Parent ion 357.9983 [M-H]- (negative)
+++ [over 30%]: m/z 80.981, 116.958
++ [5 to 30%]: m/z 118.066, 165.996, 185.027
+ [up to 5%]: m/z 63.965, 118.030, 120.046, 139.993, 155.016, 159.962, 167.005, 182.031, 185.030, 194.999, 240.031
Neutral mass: 359.0053. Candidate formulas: C14H14ClNO4S2 (+0.8 ppm), C17H7F2NO4S (-2.3 ppm), C15H10ClN5S2 (-2.9 ppm), C7H6ClF4N9S (-10.0 ppm); 132 CHNOPSFCl formulas within 10 ppm. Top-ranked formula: C14H14ClNO4S2. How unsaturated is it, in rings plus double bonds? 8. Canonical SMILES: O=C(NCc1ccc(S(=O)(=O)CCO)cc1)c1ccc(Cl)s1. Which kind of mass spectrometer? Bruker timsTOF Pro 2. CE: 40 eV. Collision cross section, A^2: 182.4.
